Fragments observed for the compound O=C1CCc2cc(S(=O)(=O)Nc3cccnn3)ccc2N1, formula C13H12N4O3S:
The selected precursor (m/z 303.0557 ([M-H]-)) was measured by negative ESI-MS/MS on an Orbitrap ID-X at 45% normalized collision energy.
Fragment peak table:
mz 63.962 intens 4
mz 64.019 intens 10
mz 65.027 intens 3
mz 81.021 intens 3
mz 92.025 intens 2
mz 94.041 intens 100
mz 144.045 intens 18
mz 146.061 intens 76
mz 161.071 intens 17
mz 162.055 intens 7
mz 169.076 intens 4
mz 171.056 intens 3
mz 185.071 intens 6
mz 209.072 intens 2
mz 210.022 intens 46
mz 212.082 intens 19
mz 218.015 intens 4
mz 237.078 intens 5
mz 239.093 intens 10
mz 303.055 intens 28
